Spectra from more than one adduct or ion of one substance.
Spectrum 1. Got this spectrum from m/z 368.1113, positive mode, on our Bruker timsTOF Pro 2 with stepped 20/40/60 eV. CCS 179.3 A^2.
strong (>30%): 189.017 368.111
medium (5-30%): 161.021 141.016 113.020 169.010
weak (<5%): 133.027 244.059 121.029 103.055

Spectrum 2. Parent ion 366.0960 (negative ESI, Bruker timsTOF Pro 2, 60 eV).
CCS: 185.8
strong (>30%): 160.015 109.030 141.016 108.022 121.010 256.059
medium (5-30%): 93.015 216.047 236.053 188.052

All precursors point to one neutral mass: 367.1040 from 368.1113 as [M+H]+, 367.1033 from 366.0960 as [M-H]-.
Provide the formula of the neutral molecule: C18H16F3NO4. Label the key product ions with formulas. from the [M-H]- precursor, 160.015 C7H3F3O-; 141.016 C7H3F2O-; 121.010 C7H2FO-; 109.030 C6H5O2-; 108.022 C6H4O2-. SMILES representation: c12ccccc1OCC(CN(C)C(=O)c1cc(O)ccc1C(F)(F)F)O2.
